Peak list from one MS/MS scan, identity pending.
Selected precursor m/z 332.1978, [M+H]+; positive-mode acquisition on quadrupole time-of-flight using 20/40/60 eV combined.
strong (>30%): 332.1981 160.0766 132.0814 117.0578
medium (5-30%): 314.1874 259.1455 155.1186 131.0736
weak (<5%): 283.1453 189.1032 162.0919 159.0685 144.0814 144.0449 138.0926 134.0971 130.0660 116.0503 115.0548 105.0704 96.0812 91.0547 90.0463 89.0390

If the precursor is [M+H]+, then M = 332.1978 - 1.0073 = 331.1905 Da.
With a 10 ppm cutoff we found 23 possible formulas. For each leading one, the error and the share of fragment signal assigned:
C9H27FN7O3P +2.5 ppm, 54%
C18H25N3O3 +2.8 ppm, 98%
C12H26N7O2P +5.9 ppm, 56%
C11H22FN9O2 +7.5 ppm, 51%
C23H25NO -9.3 ppm, 82%
m/z 155.1186: C8H15N2O+ (C18H25N3O3); unassigned (C23H25NO).
Assigned: C18H25N3O3; ppm error +2.8; rings + double bonds 8.
Top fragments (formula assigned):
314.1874 C18H24N3O2+, loss of water (H2O)
259.1455 C15H19N2O2+, loss of C3H7NO
160.0766 C10H10NO+, loss of C8H16N2O2
155.1186 C8H15N2O+, loss of C10H11NO2
132.0814 C9H10N+, loss of C9H16N2O3
131.0736 C9H9N+, loss of C9H17N2O3
130.0660 C9H8N+, loss of C9H18N2O3
117.0578 C8H7N+, loss of C10H19N2O3
96.0812 C6H10N+, loss of C12H16N2O3
Best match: 2-[1-(2-cyclopropyl-6-methylpyridine-3-carbonyl)-3-hydroxypiperidin-3-yl]-N-methylacetamide (C18H25N3O3), SMILES CNC(=O)CC1(O)CCCN(C(=O)c2ccc(C)nc2C2CC2)C1
